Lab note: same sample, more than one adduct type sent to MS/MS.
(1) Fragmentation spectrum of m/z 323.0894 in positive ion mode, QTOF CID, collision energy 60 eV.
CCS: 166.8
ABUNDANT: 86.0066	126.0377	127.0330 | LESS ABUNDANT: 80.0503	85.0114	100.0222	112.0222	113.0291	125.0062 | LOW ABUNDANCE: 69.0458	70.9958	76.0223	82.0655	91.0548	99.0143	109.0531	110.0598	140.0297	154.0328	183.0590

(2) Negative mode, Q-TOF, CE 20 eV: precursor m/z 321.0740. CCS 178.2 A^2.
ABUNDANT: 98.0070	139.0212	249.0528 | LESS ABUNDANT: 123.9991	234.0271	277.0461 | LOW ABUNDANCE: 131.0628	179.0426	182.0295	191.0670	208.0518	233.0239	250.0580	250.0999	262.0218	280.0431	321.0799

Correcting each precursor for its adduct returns 322.0821 from 323.0894 as [M+H]+; 322.0813 from 321.0740 as [M-H]-.
1. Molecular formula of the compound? C15H18N2O2S2
2. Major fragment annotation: from the [M+H]+ precursor, 127.0330 C5H7N2S+, 125.0062 C6H5OS+, 112.0222 C5H6NS+, 100.0222 C4H6NS+, 86.0066 C3H4NS+
3. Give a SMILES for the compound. c1(CNC(=O)C(C)Oc2ccc(SC)cc2)cnc(C)s1
